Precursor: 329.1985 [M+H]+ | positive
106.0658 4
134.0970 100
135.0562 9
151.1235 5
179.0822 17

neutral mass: 328.1899
candidate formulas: C12H30Cl2N6 (+1.0 ppm), C10H26ClFN8O (+3.1 ppm), C9H26FN8O2P (+3.6 ppm), C18H24N4O2 (+4.0 ppm), C13H30FN2O4P (-4.6 ppm); 27 CHNOPSFCl formulas within 10 ppm
formula: C18H24N4O2
fragments: 179.0822 C9H11N2O2+; 151.1235 C9H15N2+; 135.0562 C7H7N2O+; 134.0970 C9H12N+; 106.0658 C7H8N+
rdbe: 9
smiles: Cc1cnc(CCNC(=O)c2n[nH]c3c2CC(C)OC3C)c(C)c1
instrument: Bruker timsTOF Pro 2
collision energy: 40 eV
